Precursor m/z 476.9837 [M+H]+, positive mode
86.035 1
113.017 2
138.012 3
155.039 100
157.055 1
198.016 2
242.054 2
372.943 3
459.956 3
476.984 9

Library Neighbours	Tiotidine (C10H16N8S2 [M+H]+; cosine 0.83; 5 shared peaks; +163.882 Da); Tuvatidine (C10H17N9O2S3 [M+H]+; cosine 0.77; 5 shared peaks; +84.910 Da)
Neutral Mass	475.9758
Formula	C14H17BrN6O2S3
Fragments	459.956 C14H15BrN5O2S3+, 155.039 C5H7N4S+
Groups	sulfonamide, guanidine, thioether, benzene ring, thiazole, aryl bromide
Smiles	NC(N)=Nc1nc(CSCCN=CNS(=O)(=O)c2ccc(Br)cc2)cs1
Name	Ebrotidine
Instrument	Orbitrap ID-X
Collision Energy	20% (normalized)
